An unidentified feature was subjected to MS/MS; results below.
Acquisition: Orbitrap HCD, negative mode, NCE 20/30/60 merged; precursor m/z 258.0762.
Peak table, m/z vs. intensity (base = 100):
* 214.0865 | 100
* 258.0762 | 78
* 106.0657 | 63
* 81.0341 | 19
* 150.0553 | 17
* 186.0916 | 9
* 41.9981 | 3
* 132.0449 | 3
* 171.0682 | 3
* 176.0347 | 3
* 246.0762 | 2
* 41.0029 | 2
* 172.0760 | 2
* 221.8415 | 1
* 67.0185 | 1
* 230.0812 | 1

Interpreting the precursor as [M-H]- gives M = 258.0762 + 1.0073, i.e. 259.0835 Da.
Within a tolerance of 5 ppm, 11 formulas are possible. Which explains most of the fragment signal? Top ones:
C8H14N5O3P +0.2 ppm, 50%
C9H14ClN5O2 -0.5 ppm, 48%
C7H10FN7O3 +2.2 ppm, 50%
C14H13NO4 -3.8 ppm, 99%
C6H15ClFN5O3 -4.9 ppm, 89%
C14H13NO4 is favoured by the fragmentation data (-3.8 ppm; RDBE 9).
Top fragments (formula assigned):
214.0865 C13H12NO2-, loss of carbon dioxide (CO2)
186.0916 C12H12NO-, loss of C2O3
150.0553 C8H8NO2-, loss of C6H4O2
106.0657 C7H8N-, loss of C7H4O4
81.0341 C5H5O-, loss of C9H7NO3
41.9981 CNO-, loss of C13H12O3; cyanate
The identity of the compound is Cc1cc(NC(=O)c2ccoc2C)ccc1C(=O)O, formula C14H13NO4.
